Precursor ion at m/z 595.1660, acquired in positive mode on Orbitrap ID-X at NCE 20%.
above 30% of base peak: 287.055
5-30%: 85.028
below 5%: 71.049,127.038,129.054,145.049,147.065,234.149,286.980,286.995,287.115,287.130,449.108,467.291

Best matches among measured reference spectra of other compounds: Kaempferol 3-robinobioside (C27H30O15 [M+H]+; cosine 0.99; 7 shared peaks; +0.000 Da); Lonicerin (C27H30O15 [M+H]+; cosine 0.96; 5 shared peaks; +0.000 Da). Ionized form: [M+H]+. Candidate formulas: C27H30O15 (+0.4 ppm), C37H23FN2O5 (-0.6 ppm), C21H26N10O9S (-3.0 ppm), C32H33Cl2N2O3P (-3.1 ppm), C24H36ClN2O9PS (+3.3 ppm); 451 CHNOPSFCl formulas within 5 ppm. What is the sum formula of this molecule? C27H30O15. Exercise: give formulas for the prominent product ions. 287.055 C15H11O6+; 129.054 C6H9O3+; 85.028 C4H5O2+. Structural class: Flavonoid glycosides. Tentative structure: CC1OC(OC2C(Oc3c(-c4ccc(O)cc4)oc4cc(O)cc(O)c4c3=O)OC(CO)C(O)C2O)C(O)C(O)C1O. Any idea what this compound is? Kaempferol-3-glucorhamnoside.
